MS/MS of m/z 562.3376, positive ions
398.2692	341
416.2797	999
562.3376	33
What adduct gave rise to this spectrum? [M+H]+
Which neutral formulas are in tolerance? C31H47NO8 (+0.3 ppm), C21H44F4N9O2P (+2.1 ppm), C21H49Cl2N9O4 (+3.3 ppm); 91 CHNOPSFCl formulas within 5 ppm
What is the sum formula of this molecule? C31H47NO8
Which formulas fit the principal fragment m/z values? 416.2797 C25H38NO4+; 398.2692 C25H36NO3+
List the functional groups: alcohol, methoxy, glycoside, pyridine
Structure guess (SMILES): CC=C(C)C(O)C(C)C=C(C)C=CCC(C)=CCc1nc(OC)c(OC)c(OC2OC(C)C(O)C(O)C2O)c1C
Which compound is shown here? 3'-Deoxytalopiericidin A1
MS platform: Orbitrap ID-X
CE: NCE 15
